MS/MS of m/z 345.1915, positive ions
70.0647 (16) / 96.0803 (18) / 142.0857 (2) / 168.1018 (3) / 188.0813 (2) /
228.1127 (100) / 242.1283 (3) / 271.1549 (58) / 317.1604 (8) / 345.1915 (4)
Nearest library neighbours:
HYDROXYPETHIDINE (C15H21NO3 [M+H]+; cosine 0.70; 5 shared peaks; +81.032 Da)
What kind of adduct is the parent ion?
[M+H]+
Theoretical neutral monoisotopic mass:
344.1848
Formula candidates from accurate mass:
C14H29FO8 (-1.2 ppm), C18H24N4O3 (-1.8 ppm), C17H28O7 (+2.1 ppm), C18H27ClF2N2 (+3.3 ppm); 23 CHNOPSFCl formulas within 5 ppm
Which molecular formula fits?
C18H24N4O3
In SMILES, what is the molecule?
CCOC(=O)CN1CCC(c2nn(C)c(=O)n2-c2ccccc2)CC1
Which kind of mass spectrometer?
Orbitrap ID-X
Collision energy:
NCE 45%
